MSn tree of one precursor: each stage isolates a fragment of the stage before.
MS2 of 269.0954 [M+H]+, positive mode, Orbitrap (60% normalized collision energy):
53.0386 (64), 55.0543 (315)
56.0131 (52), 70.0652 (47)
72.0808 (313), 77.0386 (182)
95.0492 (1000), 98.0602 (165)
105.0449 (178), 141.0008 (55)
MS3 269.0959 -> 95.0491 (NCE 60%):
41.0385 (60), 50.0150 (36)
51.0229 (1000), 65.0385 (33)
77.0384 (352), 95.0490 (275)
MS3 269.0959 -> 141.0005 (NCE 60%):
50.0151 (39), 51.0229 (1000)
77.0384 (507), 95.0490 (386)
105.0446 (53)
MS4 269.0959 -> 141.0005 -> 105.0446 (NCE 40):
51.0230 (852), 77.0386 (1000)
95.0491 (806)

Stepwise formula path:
C12H17N2O3S+ -(C6H10N2O2S)-> C6H7O+
C12H17N2O3S+ -(C6H12N2O)-> C6H5O2S+
formula	C12H16N2O3S
smiles	O=C(CNS(=O)(=O)c1ccccc1)N1CCCC1
